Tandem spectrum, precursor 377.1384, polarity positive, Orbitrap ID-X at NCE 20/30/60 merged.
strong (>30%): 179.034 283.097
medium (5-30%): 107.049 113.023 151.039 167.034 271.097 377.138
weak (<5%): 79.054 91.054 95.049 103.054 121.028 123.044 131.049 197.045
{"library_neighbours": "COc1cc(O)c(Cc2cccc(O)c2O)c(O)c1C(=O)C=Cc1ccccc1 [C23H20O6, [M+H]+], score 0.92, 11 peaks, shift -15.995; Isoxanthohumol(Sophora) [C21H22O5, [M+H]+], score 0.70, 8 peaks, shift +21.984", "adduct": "[M+H]+", "formula": "C23H20O5", "fragments": "283.097 C17H15O4+, 271.097 C16H15O4+, 179.034 C9H7O4+, 167.034 C8H7O4+, 151.039 C8H7O3+, 107.049 C7H7O+, 95.049 C6H7O+", "smiles": "COc1cc(O)c(Cc2ccccc2O)c(O)c1C(=O)C=Cc1ccccc1"}
